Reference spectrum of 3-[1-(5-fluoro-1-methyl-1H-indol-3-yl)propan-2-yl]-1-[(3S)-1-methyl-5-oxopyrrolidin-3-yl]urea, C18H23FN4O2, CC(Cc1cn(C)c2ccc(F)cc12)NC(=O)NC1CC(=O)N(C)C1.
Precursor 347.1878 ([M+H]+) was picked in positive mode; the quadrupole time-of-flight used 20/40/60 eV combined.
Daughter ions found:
strong (>30%)	190.104 [C12H13FN+]
medium (5-30%)	347.189 [C18H24FN4O2+], 233.110 [C13H14FN2O+], 175.080 [C11H10FN+], 174.072 [C11H9FN+], 162.073 [C10H9FN+], 149.065 [C9H8FN+], 148.057 [C9H7FN+], 115.088 [C5H11N2O+], 98.061 [C5H8NO+]
weak (<5%)	250.136 [C13H17FN3O+]
